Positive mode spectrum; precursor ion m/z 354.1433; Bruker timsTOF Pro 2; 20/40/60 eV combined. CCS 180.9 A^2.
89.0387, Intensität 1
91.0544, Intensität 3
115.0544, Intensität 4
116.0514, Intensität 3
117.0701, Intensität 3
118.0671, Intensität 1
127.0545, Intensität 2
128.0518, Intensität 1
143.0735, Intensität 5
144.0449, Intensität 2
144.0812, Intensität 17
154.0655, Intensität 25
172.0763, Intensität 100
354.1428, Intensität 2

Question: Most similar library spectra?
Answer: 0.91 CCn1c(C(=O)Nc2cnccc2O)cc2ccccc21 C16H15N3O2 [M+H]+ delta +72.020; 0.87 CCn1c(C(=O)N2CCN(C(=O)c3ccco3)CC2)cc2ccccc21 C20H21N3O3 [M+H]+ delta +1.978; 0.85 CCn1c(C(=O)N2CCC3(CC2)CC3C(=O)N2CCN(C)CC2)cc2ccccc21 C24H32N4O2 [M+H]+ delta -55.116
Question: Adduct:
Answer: [M+H]+
Question: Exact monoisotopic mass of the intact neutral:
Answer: 353.1351
Question: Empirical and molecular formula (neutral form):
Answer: C17H18F3N3O2
Question: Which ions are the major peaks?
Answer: 154.0655 C11H8N+; 144.0812 C10H10N+; 143.0735 C10H9N+; 116.0514 C5H7FNO+; 115.0544 C9H7+
Question: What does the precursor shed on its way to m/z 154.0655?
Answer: C6H11F3N2O2
Question: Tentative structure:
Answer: c12ccccc1n(CC)c(C(=O)NC1CCN(CC(F)(F)F)C1=O)c2
